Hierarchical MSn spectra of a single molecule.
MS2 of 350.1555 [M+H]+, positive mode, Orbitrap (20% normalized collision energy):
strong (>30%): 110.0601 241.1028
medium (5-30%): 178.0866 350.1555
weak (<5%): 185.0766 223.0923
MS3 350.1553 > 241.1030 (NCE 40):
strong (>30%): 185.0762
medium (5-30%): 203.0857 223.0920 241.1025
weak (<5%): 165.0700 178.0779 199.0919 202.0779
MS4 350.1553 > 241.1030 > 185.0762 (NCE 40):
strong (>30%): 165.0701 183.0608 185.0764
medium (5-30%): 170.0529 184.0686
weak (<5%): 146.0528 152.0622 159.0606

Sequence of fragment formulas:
C22H21FNO2+ -(C6H7NO)-> C16H14FO+ -(C3H4O)-> C13H10F+
formula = C22H20FNO2
smiles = c1cc(CCCC(=O)Nc2ccc(O)cc2)ccc1-c1ccccc1F
name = CMPD1
